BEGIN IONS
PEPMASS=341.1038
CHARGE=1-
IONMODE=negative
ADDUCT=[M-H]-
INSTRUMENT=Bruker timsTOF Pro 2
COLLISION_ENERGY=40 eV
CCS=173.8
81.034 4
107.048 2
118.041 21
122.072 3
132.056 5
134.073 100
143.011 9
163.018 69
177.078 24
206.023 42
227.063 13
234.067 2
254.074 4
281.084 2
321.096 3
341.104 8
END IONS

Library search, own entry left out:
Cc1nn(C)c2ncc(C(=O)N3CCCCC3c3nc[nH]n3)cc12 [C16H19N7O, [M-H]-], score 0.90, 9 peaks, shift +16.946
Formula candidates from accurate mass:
C15H14F4N4O (+2.1 ppm), C13H14N10S (-3.8 ppm), C17H17F3O4 (+9.3 ppm); 82 CHNOPSFCl formulas within 10 ppm
What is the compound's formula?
C15H14F4N4O
Exercise: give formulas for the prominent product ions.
206.023 C8H4F4NO-, 163.018 C7H3F4-, 134.073 C7H8N3-
What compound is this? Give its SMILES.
O=C(c1ccc(F)c(C(F)(F)F)c1)N1CCCCC1c1nc[nH]n1
